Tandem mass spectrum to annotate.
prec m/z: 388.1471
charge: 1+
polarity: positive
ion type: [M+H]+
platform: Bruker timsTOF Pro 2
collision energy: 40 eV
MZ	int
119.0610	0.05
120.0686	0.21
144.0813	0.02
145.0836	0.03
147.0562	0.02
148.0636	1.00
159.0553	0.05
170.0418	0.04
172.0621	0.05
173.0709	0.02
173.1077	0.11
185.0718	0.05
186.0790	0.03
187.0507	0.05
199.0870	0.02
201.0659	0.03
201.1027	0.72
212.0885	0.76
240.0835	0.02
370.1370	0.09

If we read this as [M+H]+, the neutral should be 388.1471 - 1.0073 = 387.1398 Da.
Taking C20H19F2N3O3 from the 106 candidates at 10 ppm (+1.0 ppm error, RDBE 12).
Sub-formulas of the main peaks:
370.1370 C20H18F2N3O2+, loss of water (H2O)
212.0885 C11H12F2NO+, loss of C9H8N2O2
201.1027 C12H13N2O+, loss of C8H7F2NO2
173.1077 C11H13N2+, loss of C9H7F2NO3
159.0553 C9H7N2O+, loss of C11H13F2NO2
148.0636 C8H8N2O+, loss of C12H12F2NO2
120.0686 C7H8N2+, loss of C13H12F2NO3
Substructure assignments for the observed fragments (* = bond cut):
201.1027 *CCCC(*)Nc1ccc2c(c1)CC(=O)N2
159.0553 *C(*)Nc1ccc2c(c1)CC(=O)N2
148.0636 *Nc1ccc2c(c1)CC(=O)N2
Confirmed: C1CCC(Nc2ccc3c(c2)CC(=O)N3)C(=O)N1c1ccc(OC(F)F)cc1 (C20H19F2N3O3).
